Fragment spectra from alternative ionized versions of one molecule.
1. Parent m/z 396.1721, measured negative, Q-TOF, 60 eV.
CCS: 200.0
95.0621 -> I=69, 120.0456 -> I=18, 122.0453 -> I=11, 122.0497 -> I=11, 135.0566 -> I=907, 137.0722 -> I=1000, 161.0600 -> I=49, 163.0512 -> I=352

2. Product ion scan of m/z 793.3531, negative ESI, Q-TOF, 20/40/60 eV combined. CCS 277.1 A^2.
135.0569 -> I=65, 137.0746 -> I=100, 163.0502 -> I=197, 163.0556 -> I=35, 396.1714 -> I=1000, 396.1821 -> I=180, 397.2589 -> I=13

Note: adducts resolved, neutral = 397.1794 from 396.1721 as [M-H]-; 397.1802 from 793.3531 as [2M-H]-.
Q: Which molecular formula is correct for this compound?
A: C25H23N3O2
Q: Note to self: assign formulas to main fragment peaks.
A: from the [M-H]- precursor, 163.0512 C8H7N2O2-; 137.0722 C7H9N2O-; 135.0566 C7H7N2O-; 95.0621 C5H7N2-
Q: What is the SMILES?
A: Cc1nc(C)c(CC(=O)NC(c2ccccc2)c2cccc3ccccc23)c(=O)[nH]1
